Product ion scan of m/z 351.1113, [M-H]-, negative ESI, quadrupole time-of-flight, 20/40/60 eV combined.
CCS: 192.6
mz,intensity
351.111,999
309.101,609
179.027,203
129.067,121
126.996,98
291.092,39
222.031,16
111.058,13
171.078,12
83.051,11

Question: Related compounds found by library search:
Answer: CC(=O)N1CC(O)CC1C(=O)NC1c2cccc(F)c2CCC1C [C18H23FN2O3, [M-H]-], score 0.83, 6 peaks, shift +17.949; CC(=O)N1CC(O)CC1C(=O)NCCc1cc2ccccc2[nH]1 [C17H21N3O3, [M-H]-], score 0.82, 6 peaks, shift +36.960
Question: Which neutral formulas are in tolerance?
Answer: C15H17FN4O5 (+0.8 ppm), C17H21ClN2O4 (-1.2 ppm), C15H26ClO5P (-5.9 ppm), C12H17N8O3P (+7.0 ppm), C16H16N8S (-9.3 ppm); 89 CHNOPSFCl formulas within 10 ppm
Question: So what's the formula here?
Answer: C17H21ClN2O4
Question: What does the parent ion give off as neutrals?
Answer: C2H2O (ketene) to 309.101
Question: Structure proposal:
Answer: CC(=O)N1CC(O)CC1C(=O)NC1CCCOc2c(Cl)cccc21
